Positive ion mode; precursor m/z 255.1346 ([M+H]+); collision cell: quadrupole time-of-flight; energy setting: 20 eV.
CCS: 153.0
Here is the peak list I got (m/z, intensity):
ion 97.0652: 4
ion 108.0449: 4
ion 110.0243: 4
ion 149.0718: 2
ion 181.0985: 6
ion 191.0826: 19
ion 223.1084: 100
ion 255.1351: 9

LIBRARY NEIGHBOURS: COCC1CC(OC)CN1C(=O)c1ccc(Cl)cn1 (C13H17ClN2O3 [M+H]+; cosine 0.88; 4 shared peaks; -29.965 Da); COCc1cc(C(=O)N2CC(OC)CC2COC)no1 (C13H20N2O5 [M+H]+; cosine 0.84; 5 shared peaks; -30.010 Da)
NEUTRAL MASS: 254.1267
FORMULA: C12H18N2O4
FRAGMENTS: 223.1084 C11H15N2O3+; 191.0826 C10H11N2O2+; 181.0985 C9H13N2O2+
SMILES: COCC1CC(OC)CN1C(=O)c1cc(C)on1
